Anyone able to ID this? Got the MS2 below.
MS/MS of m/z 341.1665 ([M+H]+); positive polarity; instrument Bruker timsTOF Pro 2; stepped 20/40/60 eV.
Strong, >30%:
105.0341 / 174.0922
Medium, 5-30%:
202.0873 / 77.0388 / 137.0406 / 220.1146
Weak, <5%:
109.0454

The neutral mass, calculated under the [M+H]+ assumption, is 341.1665 - 1.0073 = 340.1592 Da.
Accurate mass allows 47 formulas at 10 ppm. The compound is C20H21FN2O2 (+1.5 ppm, 11 rings plus double bonds).
Subformula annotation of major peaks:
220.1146 C13H15FNO+, loss of C7H7NO
202.0873 C12H12NO2+, loss of C8H10FN
109.0454 C7H6F+, loss of C13H16N2O2; fluorobenzyl
77.0388 C6H5+, loss of C14H17FN2O2; phenyl
Assign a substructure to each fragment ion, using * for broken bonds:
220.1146 *CCCC(*)C(=O)NCCc1cccc(F)c1
202.0873 *C(=O)C1CCCN1C(=O)c1ccccc1
109.0454 *Cc1cccc(F)c1
77.0388 *c1ccccc1
Answer: C20H21FN2O2, O=C(NCCc1cccc(F)c1)C1CCCN1C(=O)c1ccccc1
